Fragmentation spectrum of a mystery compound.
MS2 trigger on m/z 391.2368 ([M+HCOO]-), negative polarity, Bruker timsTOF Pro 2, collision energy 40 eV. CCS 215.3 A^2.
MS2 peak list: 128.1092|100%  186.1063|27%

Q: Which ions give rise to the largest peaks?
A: 128.1092 C7H14NO-
Q: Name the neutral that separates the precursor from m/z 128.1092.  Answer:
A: C13H17N3O3
Q: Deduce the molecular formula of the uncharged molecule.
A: C19H30N4O2
Q: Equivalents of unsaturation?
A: 7
Q: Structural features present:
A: urea; pyridine; piperidine; morpholine
Q: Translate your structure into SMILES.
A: CCC1(C)CN(C(=O)NCC2CCN(c3ccncc3)CC2)CCO1
